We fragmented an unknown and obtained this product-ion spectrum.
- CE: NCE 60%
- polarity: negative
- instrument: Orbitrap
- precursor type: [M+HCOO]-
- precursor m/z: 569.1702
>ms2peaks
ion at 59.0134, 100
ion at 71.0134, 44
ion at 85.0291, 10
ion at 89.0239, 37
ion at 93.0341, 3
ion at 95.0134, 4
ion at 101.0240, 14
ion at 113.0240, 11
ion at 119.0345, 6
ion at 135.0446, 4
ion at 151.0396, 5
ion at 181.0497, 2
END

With [M+HCOO]- as the ion type, we get M = 569.1702 - 44.9982 = 524.1720.
Searched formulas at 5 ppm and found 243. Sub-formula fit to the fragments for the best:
C27H21FN8O3 -0.1 ppm, 100%
C19H22F6N8O3 +0.2 ppm, 100%
C21H32O15 -4.1 ppm, 100%
Parsimony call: C21H32O15 (-4.1 ppm, RDBE 6) beats C27H21FN8O3, which covers the fragments equally but needs more heteroatom kinds.
Breaking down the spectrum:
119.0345 C4H7O4-, loss of C18H26O13
113.0240 C5H5O3-, loss of C17H28O14; hexuronic-acid or hexose ring fragment
101.0240 C4H5O3-, loss of C18H28O14
89.0239 C3H5O3-, loss of C19H28O14
85.0291 C4H5O2-, loss of C18H28O15
71.0134 C3H3O2-, loss of C19H30O15
59.0134 C2H3O2-, loss of C20H30O15; acetate or sugar cross-ring ion
Structural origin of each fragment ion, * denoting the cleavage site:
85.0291 *C(=CC(*)O)CO
Compound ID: Melittoside; molecular formula C21H32O15; SMILES OCC1=CC(O)C2(OC3OC(CO)C(O)C(O)C3O)C=COC(OC3OC(CO)C(O)C(O)C3O)C12
What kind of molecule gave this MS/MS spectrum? Prenol lipids / Terpene glycosides
